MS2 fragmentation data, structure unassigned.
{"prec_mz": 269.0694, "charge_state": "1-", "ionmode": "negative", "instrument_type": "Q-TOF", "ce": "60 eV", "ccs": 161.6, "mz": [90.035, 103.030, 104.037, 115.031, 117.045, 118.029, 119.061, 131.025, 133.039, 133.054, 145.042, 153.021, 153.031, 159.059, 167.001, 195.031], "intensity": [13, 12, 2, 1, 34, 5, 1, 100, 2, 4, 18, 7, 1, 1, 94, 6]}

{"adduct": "[M-H]-", "formula": "C12H15ClN2O3", "smiles": "c1(NC(C)=O)ccc(Cl)c(NCC(=O)OCC)c1"}
